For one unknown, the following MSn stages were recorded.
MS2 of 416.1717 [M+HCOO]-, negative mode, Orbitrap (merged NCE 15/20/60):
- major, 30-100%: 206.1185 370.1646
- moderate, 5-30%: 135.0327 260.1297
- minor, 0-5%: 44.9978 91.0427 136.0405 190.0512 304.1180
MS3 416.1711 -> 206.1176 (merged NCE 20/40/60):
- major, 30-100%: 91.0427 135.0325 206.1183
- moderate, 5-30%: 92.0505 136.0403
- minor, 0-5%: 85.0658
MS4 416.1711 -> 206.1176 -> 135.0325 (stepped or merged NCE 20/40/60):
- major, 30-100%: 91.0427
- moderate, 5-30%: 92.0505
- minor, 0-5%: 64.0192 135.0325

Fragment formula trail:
C22H26NO7- -(C10H10O5)-> C12H16NO2- -(C5H11)-> C7H5NO2-
1. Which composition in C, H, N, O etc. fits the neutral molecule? C21H25NO5
2. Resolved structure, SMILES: CCCCCOC(=O)c1ccc(NC(=O)C2C3CC4OC(=O)C2C4C3)cc1
3. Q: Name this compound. pentyl 4-{[(2-oxohexahydro-2H-3,5-methanocyclopenta[b]furan-7-yl)carbonyl]amino}benzoate
